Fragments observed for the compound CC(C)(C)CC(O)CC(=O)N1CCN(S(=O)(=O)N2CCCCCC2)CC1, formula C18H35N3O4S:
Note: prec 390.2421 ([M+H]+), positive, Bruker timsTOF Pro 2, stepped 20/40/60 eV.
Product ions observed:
>30% | 372.2323 [C18H34N3O3S+]; 390.2429 [C18H36N3O4S+]; 248.1435; 100.1127 [C6H14N+]; 149.0385
5-30% | 85.0770 [C4H9N2+]; 97.1018 [C7H13+]; 83.0864 [C6H11+]
CCS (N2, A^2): 193.2
